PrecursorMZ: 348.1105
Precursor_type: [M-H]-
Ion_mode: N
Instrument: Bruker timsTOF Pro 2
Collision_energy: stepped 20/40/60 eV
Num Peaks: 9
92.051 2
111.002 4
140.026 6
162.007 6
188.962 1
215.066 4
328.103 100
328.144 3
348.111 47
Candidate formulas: C10H17ClFN9O2 (0.0 ppm), C12H22F3NO5S (+2.0 ppm), C15H19ClF3N3O (+2.6 ppm), C11H26ClFN3O2PS (+6.3 ppm), C14H21ClFN3O4 (-7.7 ppm); 77 CHNOPSFCl formulas within 10 ppm. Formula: C15H19ClF3N3O. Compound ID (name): 1-[(4-chlorophenyl)methyl]-3-{[1-(2,2,2-trifluoroethyl)pyrrolidin-3-yl]methyl}urea. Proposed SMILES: O=C(NCc1ccc(Cl)cc1)NCC1CCN(CC(F)(F)F)C1.
